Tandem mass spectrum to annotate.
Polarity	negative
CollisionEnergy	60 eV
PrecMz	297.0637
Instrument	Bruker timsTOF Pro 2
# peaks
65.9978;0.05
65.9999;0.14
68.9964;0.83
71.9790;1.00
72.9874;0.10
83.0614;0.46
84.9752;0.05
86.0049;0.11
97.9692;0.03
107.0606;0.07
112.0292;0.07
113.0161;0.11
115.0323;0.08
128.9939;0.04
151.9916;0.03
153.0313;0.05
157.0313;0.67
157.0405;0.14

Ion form [M-H]-; neutral M computed as 297.0637 + 1.0073 = 298.0710.
51 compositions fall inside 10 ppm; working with C9H13F3N4O2S (-0.5 ppm; RDBE 4).
Fragments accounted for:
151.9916 C5H2N3OS-, loss of C4H10F3NO
86.0049 C3HFNO-, loss of C6H11F2N3OS
84.9752 C3HOS-, loss of C6H11F3N4O
68.9964 CF3-, loss of C8H12N4O2S
Putative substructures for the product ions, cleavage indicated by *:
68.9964 *C(F)(F)F
Our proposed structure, CCCn1c(SCC(=O)NCC(F)(F)F)n[nH]c1=O, matches the formula C9H13F3N4O2S.
